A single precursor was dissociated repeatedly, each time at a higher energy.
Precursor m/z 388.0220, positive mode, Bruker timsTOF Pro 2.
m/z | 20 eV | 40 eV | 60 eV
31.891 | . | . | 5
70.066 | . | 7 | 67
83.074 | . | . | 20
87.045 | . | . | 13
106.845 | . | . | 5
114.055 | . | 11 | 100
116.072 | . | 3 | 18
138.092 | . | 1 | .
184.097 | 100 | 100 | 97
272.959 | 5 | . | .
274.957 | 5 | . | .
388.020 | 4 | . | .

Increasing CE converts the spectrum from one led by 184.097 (C9H14NO3+) to one led by 114.055 (C5H8NO2+).
ADDUCT: [M+H]+
FORMULA: C15H18BrNO4S
SMILES: O=C(O)C1CCCN1C(=O)CCCS(=O)c1ccc(Br)cc1
